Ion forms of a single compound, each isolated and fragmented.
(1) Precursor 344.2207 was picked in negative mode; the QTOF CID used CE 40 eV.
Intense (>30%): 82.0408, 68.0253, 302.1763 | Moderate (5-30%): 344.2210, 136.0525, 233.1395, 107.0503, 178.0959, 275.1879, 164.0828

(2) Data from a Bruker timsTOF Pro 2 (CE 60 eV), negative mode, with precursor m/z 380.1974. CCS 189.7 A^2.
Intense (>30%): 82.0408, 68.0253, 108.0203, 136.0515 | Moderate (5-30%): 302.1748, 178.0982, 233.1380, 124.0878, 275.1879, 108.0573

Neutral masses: 345.2280 from 344.2207 as [M-H]-, 345.2280 from 380.1974 as [M+Cl]-.
Formula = C17H27N7O
Fragments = from the [M-H]- precursor, 302.1763 C14H20N7O-; 233.1395 C12H17N4O-; 136.0525 C6H6N3O-; 82.0408 C3H4N3-; 68.0253 C2H2N3-
Smiles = CC(C(=O)Nc1ccnn1C(C)C)N1CCCC(Cn2cncn2)C1
